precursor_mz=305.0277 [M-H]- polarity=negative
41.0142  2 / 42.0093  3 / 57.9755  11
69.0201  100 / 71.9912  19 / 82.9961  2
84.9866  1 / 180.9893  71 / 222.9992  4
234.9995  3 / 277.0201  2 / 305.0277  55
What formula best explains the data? C11H10N6OS2. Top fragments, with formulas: 222.9992 C9H7N2OS2-; 180.9893 C7H5N2S2-; 69.0201 CHN4-. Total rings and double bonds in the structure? 10. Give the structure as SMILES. O=C(CCn1cnnn1)Nc1nc(-c2cccs2)cs1. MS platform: Orbitrap ID-X, MSn scans merged into one pseudo-MS2. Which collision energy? NCE 20/30/40/60 merged.
